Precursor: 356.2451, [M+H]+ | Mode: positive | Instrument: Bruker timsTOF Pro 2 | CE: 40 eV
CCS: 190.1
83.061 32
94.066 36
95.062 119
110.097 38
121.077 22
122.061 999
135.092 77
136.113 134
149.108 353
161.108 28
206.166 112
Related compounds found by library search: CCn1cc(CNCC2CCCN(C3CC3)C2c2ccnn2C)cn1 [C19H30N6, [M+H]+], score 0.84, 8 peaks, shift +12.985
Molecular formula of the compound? C20H29N5O
What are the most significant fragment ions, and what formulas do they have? 206.166 C12H20N3+; 149.108 C9H13N2+; 136.113 C9H14N+; 135.092 C8H11N2+; 122.061 C7H8NO+; 110.097 C7H12N+; 95.062 C5H7N2+; 94.066 C6H8N+
What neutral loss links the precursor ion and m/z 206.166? C8H10N2O
Report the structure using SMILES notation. Cc1ccc(C(=O)NCC2CCCN(C3CC3)C2c2ccnn2C)n1C
